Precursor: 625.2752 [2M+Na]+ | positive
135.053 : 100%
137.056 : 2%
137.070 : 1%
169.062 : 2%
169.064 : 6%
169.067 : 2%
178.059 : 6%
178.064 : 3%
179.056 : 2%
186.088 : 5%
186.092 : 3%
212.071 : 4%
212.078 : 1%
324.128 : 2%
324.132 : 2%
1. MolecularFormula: C16H19N3O3
2. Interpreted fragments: 186.088 C10H13NNaO+, 178.059 C6H9N3NaO2+, 135.053 C5H8N2NaO+
3. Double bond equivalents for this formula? 9
4. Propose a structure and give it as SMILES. Cc1nc(NC(=O)NC2(CO)CCc3ccccc32)oc1C
5. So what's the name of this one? 3-(4,5-dimethyl-1,3-oxazol-2-yl)-1-[1-(hydroxymethyl)-2,3-dihydro-1H-inden-1-yl]urea
6. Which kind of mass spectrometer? Bruker timsTOF Pro 2
7. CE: 60 eV
8. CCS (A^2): 256.1
